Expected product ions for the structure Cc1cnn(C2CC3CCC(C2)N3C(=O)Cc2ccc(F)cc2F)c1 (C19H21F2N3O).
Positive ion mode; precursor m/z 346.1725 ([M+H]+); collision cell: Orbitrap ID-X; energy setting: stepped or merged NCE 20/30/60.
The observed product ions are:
Intense (over 30%):
110.0962 [C7H12N+], 346.1722 [C19H22F2N3O+]
Moderate (5 to 30%):
67.0539 [C5H7+], 68.0491 [C4H6N+], 93.0695 [C7H9+], 127.0351 [C7H5F2+], 264.1194 [C15H16F2NO+]
Faint (up to 5%):
55.0540 [C4H7+], 82.0648 [C5H8N+], 91.0539 [C7H7+]
